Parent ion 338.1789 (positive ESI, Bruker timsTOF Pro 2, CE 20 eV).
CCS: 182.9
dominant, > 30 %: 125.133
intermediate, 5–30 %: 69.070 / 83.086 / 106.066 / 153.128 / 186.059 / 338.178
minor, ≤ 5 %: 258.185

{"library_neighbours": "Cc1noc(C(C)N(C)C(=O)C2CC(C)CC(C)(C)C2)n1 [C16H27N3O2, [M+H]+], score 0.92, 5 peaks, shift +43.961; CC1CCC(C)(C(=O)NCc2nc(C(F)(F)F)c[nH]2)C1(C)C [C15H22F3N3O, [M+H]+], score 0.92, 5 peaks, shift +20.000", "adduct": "[M+H]+", "candidate_formulas": "C18H27NO3S (+1.4 ppm), C17H30Cl2FN (-6.9 ppm), C15H29Cl2N3O (+8.5 ppm); 30 CHNOPSFCl formulas within 10 ppm", "formula": "C18H27NO3S", "smiles": "CC1CC(C(=O)Nc2ccccc2CS(C)(=O)=O)CC(C)(C)C1"}
